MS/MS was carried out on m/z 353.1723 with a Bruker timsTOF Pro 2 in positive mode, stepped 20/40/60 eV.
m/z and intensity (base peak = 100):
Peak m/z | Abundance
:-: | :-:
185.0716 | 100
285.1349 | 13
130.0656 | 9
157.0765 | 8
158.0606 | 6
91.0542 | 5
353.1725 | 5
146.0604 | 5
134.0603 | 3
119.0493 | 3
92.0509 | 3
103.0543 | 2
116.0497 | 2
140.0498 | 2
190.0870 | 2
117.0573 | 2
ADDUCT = [M+H]+
FORMULA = C18H20N6O2
SMILES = c1ccc(Cn2cccn2)c(C(=O)N2CC(OC)C(c3c[nH]nn3)C2)c1
